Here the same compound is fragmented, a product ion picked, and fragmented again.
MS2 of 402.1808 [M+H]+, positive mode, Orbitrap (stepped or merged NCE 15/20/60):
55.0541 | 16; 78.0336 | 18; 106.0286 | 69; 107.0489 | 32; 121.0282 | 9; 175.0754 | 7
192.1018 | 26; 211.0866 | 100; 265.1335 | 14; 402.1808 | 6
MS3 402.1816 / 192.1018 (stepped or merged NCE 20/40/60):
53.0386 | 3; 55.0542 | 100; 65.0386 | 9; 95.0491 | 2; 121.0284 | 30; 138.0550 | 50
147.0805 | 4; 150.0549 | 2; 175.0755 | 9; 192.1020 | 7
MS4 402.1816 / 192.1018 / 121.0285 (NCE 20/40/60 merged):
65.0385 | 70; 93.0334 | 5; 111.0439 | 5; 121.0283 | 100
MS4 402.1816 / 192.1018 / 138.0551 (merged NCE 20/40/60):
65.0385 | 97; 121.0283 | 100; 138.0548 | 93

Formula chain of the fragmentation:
C24H24N3O3+, minus C13H10N2O gives C11H14NO2+, minus C4H9N gives C7H5O2+
C24H24N3O3+, minus C13H10N2O gives C11H14NO2+, minus C4H6 gives C7H8NO2+
{"formula": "C24H23N3O3", "smiles": "O=C(Nc1ccc(CNC(=O)c2ccccc2OCC2CC2)cc1)c1ccncc1"}
